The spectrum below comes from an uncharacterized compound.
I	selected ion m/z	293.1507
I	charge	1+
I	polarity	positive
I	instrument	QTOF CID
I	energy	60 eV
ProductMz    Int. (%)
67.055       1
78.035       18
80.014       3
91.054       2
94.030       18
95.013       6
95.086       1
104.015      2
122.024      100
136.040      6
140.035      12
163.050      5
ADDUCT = [M+H]+
FORMULA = C15H20N2O4
SMILES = CN(CCC1CCOCC1)C(=O)c1ccc(C(=O)O)cn1
NAME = 6-{methyl[2-(oxan-4-yl)ethyl]carbamoyl}pyridine-3-carboxylic acid
